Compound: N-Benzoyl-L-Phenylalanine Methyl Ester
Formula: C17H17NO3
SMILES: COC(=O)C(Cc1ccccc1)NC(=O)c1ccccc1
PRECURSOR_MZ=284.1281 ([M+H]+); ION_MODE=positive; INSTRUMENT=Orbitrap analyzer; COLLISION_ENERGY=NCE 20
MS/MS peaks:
strong (>30%): 105.0334 [C7H5O+] 224.1073 [C15H14NO+]
weak (<5%): 252.1022 [C16H14NO2+]
